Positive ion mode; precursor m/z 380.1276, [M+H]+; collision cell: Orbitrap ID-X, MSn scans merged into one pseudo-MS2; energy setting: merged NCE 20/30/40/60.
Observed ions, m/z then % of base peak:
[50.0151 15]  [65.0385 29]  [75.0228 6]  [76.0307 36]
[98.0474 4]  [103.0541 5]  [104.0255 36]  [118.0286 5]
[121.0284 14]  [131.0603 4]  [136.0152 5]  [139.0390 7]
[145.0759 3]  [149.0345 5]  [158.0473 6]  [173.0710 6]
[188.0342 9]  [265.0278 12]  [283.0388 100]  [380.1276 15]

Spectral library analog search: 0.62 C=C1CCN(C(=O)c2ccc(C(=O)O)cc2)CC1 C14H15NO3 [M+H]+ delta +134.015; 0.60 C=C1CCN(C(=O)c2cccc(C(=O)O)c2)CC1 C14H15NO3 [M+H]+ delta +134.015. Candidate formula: C17H21N3O5S. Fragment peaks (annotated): 104.0255 C7H4O+, 76.0307 C6H4+, 65.0385 C5H5+. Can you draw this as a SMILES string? Cc1cc(NS(=O)(=O)c2cccc(C(=O)N3CCOCC(C)C3)c2)no1.
